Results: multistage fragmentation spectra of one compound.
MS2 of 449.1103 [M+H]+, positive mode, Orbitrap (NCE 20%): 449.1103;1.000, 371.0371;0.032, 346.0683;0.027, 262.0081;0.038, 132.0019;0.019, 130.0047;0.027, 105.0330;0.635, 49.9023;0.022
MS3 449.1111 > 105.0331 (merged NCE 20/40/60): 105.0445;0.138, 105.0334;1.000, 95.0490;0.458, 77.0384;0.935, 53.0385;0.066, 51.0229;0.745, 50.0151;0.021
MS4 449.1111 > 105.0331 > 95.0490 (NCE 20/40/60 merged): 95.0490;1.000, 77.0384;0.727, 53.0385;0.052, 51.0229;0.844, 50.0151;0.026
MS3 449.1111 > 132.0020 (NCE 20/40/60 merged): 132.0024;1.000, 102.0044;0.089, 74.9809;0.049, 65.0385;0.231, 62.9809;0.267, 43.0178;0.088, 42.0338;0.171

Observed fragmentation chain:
C23H21N4O2S2+ -(C16H16N4OS2)-> C7H5O+
1. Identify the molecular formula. C23H20N4O2S2
2. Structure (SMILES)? COc1ccc(-c2c(C)sc(=NC(=O)c3ccccc3)n2-c2cnc(SC)nc2)cc1
3. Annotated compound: N-(4-(4-methoxyphenyl)-5-methyl-3-[2-(methylsulfanyl)-5-pyrimidinyl]-1,3-thiazol-2(3H)-ylidene)benzamide
